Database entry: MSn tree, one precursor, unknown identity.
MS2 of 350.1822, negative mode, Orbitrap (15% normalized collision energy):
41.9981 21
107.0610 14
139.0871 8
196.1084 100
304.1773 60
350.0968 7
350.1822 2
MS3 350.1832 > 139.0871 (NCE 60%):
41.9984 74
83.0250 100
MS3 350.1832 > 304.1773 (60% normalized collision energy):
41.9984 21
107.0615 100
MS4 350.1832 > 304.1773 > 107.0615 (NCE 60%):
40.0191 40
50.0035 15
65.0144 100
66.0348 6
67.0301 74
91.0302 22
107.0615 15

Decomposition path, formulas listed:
C16H24N5O4- -(C9H13N3O3)-> C7H11N2O-
C16H24N5O4- -(CH2O2)-> C15H22N5O2- -(C9H15N3O2)-> C6H7N2-
{"adduct": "[M+HCOO]-", "formula": "C15H23N5O2", "smiles": "CNC(=O)CN1CCC(NC(=O)Nc2ccnc(C)c2)CC1"}
